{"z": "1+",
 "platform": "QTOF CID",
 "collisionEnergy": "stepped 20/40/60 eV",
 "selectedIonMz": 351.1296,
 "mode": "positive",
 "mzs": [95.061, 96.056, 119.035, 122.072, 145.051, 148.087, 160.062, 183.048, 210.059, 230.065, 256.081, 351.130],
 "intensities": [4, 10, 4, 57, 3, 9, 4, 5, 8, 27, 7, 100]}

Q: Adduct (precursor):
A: [M+H]+
Q: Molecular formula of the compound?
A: C14H13F3N8
Q: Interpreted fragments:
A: 230.065 C8H7F3N5+; 210.059 C8H6F2N5+; 148.087 C8H10N3+; 122.072 C6H8N3+; 96.056 C4H6N3+
Q: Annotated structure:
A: FC(F)(F)c1nc(N2CCN(c3cccnn3)CC2)c2nc[nH]c2n1
